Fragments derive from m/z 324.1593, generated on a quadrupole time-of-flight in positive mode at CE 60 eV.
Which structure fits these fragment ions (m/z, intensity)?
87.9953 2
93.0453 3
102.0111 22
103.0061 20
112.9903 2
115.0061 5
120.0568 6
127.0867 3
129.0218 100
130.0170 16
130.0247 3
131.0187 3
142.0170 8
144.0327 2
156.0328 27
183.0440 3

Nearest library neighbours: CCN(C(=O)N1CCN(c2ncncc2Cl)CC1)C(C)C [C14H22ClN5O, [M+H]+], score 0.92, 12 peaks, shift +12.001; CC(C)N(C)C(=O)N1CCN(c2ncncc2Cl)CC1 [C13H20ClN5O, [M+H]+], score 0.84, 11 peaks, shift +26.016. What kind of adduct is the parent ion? [M+H]+. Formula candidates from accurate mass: C15H22ClN5O (+2.3 ppm), C14H27Cl2N3O (-3.4 ppm), C13H26NO6P (+7.0 ppm); 33 CHNOPSFCl formulas within 10 ppm. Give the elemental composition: C15H22ClN5O. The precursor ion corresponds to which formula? C15H23ClN5O+. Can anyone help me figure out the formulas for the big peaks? 183.0440 C7H8ClN4+, 156.0328 C6H7ClN3+, 142.0170 C5H5ClN3+, 130.0170 C4H5ClN3+, 115.0061 C4H4ClN2+, 93.0453 C5H5N2+. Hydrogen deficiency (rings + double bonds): 7. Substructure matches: urea, piperazine, pyrimidine, aryl chloride. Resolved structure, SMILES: O=C(N1CCN(c2ncncc2Cl)CC1)N(C)C1CCCC1.
